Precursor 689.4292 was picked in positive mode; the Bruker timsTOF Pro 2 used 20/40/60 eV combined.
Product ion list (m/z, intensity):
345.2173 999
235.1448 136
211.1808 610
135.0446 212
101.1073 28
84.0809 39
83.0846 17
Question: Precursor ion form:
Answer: [2M+H]+
Question: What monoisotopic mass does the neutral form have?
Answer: 344.2100
Question: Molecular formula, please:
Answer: C20H28N2O3
Question: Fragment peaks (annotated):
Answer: 345.2173 C20H29N2O3+, 235.1448 C13H19N2O2+, 211.1808 C12H23N2O+, 135.0446 C8H7O2+, 84.0809 C5H10N+
Question: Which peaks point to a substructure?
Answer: 84.0809 = tetrahydropyridinium (piperidine type)
Question: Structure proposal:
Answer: Cc1ccc(O)c(C(=O)N2CCC(NC(=O)C3CCCCC3)CC2)c1
